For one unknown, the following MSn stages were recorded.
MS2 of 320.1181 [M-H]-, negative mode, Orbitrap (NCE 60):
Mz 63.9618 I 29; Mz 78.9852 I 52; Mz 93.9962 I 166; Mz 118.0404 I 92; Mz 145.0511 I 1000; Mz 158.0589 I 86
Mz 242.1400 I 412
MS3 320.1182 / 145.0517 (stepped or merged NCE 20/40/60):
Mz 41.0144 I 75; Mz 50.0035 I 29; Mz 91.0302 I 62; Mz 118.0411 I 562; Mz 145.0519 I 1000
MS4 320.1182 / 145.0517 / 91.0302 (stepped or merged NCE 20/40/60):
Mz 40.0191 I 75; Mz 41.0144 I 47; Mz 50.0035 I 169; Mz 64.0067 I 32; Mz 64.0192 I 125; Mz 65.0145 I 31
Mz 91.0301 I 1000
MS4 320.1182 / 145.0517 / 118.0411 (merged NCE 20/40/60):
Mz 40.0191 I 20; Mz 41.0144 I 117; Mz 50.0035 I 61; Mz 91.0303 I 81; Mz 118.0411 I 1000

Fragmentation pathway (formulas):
C14H18N5O2S-, minus C7H13NO2S gives C7H5N4-, minus C2H2N2 gives C5H3N2-
C14H18N5O2S-, minus C7H13NO2S gives C7H5N4-, minus CHN gives C6H4N3-
Question: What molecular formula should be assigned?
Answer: C14H19N5O2S
Question: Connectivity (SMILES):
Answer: CS(=O)(=O)N1CCC(CNc2ncnc3cnccc23)CC1
